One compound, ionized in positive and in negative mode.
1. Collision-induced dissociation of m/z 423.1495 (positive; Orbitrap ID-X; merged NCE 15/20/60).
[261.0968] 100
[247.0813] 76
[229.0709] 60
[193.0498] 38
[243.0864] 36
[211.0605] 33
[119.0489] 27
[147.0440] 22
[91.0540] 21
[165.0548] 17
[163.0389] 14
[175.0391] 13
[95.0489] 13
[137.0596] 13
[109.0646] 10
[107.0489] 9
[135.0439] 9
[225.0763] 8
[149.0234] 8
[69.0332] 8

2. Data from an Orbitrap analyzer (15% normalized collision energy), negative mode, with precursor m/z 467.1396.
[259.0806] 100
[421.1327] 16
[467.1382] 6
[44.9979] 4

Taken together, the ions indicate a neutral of 422.1422 from 423.1495 as [M+H]+, 422.1414 from 467.1396 as [M+HCOO]-.
1. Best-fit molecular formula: C17H26O12
2. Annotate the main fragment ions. from the [M+H]+ precursor, 261.0968 C11H17O7+, 247.0813 C10H15O7+, 243.0864 C11H15O6+, 229.0709 C10H13O6+, 193.0498 C10H9O4+
3. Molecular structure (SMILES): OCC1OC(OC2OC=C(C(=O)OC)C3C(O)C(O)C(CO)C23)C(O)C(O)C1O
4. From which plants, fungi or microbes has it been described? Nyctanthes arbor-tristis, Morinda coreia
